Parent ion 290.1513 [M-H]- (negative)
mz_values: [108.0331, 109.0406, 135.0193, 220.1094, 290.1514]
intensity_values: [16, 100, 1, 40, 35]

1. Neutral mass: 291.1583
2. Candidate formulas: C15H21N3O3 (+1.0 ppm), C13H26NO4P (-4.7 ppm), C14H26ClNO3 (-5.3 ppm), C15H21F4N (-8.4 ppm); 14 CHNOPSFCl formulas within 10 ppm
3. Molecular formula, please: C15H21N3O3
4. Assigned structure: CCCC(=O)N1CCCCC1C(=O)Nc1cnccc1O
5. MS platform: Bruker timsTOF Pro 2
6. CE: stepped 20/40/60 eV
7. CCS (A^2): 170.6
